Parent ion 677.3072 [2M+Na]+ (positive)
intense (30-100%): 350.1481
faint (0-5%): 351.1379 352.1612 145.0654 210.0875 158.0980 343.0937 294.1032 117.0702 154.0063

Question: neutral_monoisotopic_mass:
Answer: 327.1583
Question: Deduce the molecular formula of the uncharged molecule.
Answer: C18H21N3O3
Question: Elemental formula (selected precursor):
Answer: C36H42N6NaO6+
Question: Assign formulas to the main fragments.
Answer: 350.1481 C18H21N3NaO3+
Question: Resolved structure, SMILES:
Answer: Cc1noc(C2C(C)OCCN2C(=O)c2cccc3c2CCC3)n1
Question: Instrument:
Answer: Bruker timsTOF Pro 2
Question: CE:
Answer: 60 eV
Question: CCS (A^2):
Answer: 255.5
